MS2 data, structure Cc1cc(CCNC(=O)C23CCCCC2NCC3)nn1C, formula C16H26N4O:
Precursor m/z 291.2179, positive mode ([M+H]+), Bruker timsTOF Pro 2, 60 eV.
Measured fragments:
67.0546|2; 77.0392|4; 79.0548|12; 80.0500|7; 81.0704|6; 82.0656|18; 91.0546|4; 93.0708|5; 94.0658|6; 95.0861|37; 96.0813|7; 107.0862|2; 122.0971|14; 123.0927|52; 124.1125|100
